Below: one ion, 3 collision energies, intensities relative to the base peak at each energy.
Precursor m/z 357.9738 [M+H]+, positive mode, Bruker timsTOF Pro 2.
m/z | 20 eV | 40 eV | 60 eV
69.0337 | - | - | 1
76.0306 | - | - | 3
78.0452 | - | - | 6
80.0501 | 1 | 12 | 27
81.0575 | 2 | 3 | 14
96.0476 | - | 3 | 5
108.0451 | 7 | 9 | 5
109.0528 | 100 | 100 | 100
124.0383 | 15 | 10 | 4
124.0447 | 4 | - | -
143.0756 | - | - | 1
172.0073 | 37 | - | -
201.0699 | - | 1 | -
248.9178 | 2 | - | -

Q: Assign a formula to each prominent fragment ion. 172.0073 C6H6NO3S+, 109.0528 C6H7NO+, 81.0575 C5H7N+, 80.0501 C5H6N+. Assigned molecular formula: C13H12BrNO4S. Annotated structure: COc1ccc(Br)cc1S(=O)(=O)Nc1cccc(O)c1.
